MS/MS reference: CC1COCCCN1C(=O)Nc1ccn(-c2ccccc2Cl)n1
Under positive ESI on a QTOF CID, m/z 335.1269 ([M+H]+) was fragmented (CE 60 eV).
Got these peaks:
mz: 111.000, 157.065, 220.028, 177.022, 142.053, 150.011, 152.027, 117.058, 165.023, 88.076, 153.021, 116.108, 179.001, 185.058, 98.097, 131.061, 156.055, 135.996, 158.047, 115.042
RA: 100, 91, 91, 87, 81, 65, 55, 49, 48, 46, 43, 42, 36, 33, 27, 25, 23, 23, 22, 18
ann: C6H4Cl+, -, C10H7ClN3O+, C9H6ClN2+, C9H6N2+, -, -, -, -, C4H10NO+, -, C6H14NO+, -, -, C6H12N+, -, -, -, -, -
Collision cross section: 180.6
